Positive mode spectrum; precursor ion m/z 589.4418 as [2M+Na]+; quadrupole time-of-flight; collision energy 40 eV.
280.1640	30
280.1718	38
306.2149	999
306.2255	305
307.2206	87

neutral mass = 283.2260
formula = C15H29N3O2
